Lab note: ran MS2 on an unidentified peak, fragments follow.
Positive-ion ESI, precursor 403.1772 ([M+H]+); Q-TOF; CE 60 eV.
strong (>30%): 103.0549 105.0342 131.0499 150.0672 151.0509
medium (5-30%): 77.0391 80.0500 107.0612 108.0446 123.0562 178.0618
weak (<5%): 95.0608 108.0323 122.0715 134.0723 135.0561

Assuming [M+H]+, subtracting the adduct gives 403.1772 - 1.0073 = 402.1699 Da for the neutral.
Q: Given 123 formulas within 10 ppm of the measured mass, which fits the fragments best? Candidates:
C16H28ClN6O2P -0.2 ppm, 100%
C20H23FN4O4 -1.0 ppm, 100%
C23H22N4O3 +1.8 ppm, 100%
C13H20F2N10O3 +2.8 ppm, 100%
Equal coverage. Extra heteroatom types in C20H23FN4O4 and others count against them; C23H22N4O3 stands (+1.8 ppm, RDBE 15).
Fragment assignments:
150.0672 C7H8N3O+, loss of C16H15NO2
131.0499 C9H7O+, loss of C14H16N4O2
123.0562 C6H7N2O+, loss of C17H16N2O2
105.0342 C7H5O+, loss of C16H18N4O2; benzoyl
103.0549 C8H7+, loss of C15H16N4O3
Cleaved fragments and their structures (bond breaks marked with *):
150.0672 *N1CCc2nc[nH]c(=O)c2C1
131.0499 *C(=O)CC(*)c1ccccc1
105.0342 *C(=O)c1ccccc1
103.0549 *CC(*)c1ccccc1
The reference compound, O=C(NC(CC(=O)N1CCc2nc[nH]c(=O)c2C1)c1ccccc1)c1ccccc1, has the formula C23H22N4O3.
